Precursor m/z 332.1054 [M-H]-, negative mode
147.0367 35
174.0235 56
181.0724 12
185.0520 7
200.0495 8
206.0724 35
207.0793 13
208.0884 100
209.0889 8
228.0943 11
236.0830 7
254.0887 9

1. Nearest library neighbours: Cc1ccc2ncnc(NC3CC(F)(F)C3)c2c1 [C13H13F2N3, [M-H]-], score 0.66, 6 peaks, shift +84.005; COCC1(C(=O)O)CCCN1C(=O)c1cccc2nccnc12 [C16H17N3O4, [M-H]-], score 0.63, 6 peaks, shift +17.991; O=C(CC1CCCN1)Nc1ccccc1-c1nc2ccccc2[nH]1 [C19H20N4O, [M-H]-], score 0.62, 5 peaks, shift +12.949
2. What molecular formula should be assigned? C16H16FN3O4
3. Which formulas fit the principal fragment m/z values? 236.0830 C14H10N3O-; 228.0943 C13H11FN3-; 174.0235 C9H3FN2O-; 147.0367 C8H4FN2-
4. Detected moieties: carboxylic acid; amide; methoxy; benzene ring; pyrrolidine; aryl fluoride
5. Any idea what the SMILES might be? COCC1(C(=O)O)CCCN1C(=O)c1cc(F)cc2nccnc12
6. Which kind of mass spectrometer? Bruker timsTOF Pro 2
7. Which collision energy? 40 eV
8. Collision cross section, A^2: 171.5
